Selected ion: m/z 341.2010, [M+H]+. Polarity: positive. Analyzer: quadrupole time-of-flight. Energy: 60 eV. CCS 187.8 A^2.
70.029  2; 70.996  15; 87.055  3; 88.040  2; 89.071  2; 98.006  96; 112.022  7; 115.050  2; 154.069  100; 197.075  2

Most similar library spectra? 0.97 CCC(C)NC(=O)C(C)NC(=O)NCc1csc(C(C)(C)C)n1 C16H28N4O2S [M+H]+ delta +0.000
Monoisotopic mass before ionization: 340.1933
Formulas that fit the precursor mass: C16H25F5N2 (-0.2 ppm), C16H34ClO3P (+0.9 ppm), C16H28N4O2S (+1.3 ppm), C13H26F2N4O4 (+4.4 ppm), C13H32N4O2S2 (-8.7 ppm); 33 CHNOPSFCl formulas within 10 ppm
Formula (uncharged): C16H28N4O2S
Structural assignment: CC(NC(=O)NCc1csc(C(C)(C)C)n1)C(=O)NC(C)(C)C
